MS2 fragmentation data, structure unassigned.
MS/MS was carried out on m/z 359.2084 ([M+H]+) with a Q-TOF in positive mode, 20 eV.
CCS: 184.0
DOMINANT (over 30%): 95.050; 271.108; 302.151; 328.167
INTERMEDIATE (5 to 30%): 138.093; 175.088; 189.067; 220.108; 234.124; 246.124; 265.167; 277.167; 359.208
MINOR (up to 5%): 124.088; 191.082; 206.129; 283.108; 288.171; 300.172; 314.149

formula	C19H26N4O3
smiles	CCN(Cc1occc1C)C(=O)C1CCC(=O)N(C)C1c1ccnn1C
